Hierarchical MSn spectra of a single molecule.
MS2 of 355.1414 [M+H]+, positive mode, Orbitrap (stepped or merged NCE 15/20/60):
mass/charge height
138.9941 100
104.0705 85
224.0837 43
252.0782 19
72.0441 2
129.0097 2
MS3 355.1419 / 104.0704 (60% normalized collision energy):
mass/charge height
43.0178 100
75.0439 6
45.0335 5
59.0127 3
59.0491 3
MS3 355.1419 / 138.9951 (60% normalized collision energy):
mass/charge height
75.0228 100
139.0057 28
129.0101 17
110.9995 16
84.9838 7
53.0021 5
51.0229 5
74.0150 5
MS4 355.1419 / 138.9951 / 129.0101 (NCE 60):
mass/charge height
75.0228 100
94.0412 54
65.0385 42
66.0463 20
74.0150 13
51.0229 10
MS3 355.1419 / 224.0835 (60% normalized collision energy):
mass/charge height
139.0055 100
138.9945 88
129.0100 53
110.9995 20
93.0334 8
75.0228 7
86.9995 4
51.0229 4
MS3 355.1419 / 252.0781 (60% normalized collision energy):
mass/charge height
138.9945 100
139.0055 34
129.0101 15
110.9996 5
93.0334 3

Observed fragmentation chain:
C17H24ClN2O4+, minus C13H14ClNO2 gives C4H10NO2+
C17H24ClN2O4+, minus C10H20N2O3 gives C7H4ClO+
C17H24ClN2O4+, minus C5H9NO3 gives C12H15ClNO+
C17H24ClN2O4+, minus C4H9NO2 gives C13H15ClNO2+
Formula: C17H23ClN2O4
Smiles: COC(=O)CCNC(=O)C(CC(C)C)NC(=O)c1ccc(Cl)cc1
